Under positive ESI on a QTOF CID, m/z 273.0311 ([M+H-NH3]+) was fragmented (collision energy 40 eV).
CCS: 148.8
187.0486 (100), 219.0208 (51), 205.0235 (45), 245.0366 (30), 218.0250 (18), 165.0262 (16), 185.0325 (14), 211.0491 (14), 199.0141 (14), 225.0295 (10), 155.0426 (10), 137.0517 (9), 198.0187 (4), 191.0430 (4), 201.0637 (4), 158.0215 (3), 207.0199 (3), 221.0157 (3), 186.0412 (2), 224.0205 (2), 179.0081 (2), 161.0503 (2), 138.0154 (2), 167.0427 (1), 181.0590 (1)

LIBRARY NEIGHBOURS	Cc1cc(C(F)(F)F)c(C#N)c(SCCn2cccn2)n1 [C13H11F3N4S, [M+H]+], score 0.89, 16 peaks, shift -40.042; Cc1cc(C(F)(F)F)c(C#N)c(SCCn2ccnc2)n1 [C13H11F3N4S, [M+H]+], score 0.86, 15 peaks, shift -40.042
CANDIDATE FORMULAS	C8H11F4N3O2S (-1.5 ppm), C7H16ClN3O5S (+1.6 ppm), C10H9F2N3O5 (-2.3 ppm), C11H10F3N3OS (+2.4 ppm); 52 CHNOPSFCl formulas within 10 ppm
FORMULA	C11H10F3N3OS
FRAGMENTS	219.0208 C8H6F3N2S+; 205.0235 C10H6FN2S+; 187.0486 C8H6F3N2+
SMILES	Cc1cc(C(F)(F)F)c(C#N)c(SC(C)C(N)=O)n1
